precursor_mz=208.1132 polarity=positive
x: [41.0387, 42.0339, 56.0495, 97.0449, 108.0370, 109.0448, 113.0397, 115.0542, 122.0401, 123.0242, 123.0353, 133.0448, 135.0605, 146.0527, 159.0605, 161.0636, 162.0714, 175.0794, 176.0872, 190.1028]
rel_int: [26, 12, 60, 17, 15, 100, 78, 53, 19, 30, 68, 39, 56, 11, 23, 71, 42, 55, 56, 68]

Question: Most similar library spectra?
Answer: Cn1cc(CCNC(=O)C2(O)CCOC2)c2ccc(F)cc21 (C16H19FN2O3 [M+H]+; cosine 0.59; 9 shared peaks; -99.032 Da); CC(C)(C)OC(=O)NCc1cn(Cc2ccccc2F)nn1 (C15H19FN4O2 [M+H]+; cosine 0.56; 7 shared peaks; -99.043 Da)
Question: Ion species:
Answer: [M+H]+
Question: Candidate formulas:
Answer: C12H14FNO (-0.1 ppm)
Question: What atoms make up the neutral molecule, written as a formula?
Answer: C12H14FNO
Question: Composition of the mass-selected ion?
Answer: C12H15FNO+
Question: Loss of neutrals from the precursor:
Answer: H2O (water) to 190.1028
Question: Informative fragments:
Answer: 109.0448 = fluorobenzyl
Question: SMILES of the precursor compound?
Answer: CCC(=NO)C(C)=Cc1ccc(F)cc1
Question: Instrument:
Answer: Orbitrap ID-X
Question: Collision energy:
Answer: NCE 60%
